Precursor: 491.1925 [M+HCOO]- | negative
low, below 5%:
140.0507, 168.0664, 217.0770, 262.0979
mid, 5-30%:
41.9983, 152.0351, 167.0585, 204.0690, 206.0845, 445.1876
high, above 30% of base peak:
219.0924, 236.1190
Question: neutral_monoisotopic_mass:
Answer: 446.1954
Question: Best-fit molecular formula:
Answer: C25H26N4O4
Question: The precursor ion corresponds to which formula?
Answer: C26H27N4O6-
Question: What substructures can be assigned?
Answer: methoxy, urea, benzene ring, pyridine, indole
Question: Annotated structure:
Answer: COc1cc(NC(=O)NCC(c2cccnc2)c2c[nH]c3ccccc23)cc(OC)c1OC
Question: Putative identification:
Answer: 1-[2-(1H-INDOL-3-YL)-2-(PYRIDIN-3-YL)ETHYL]-3-(3,4,5-TRIMETHOXYPHENYL)UREA
Question: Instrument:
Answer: Orbitrap ID-X, MSn scans merged into one pseudo-MS2
Question: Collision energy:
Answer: NCE 15/20/40/60 merged
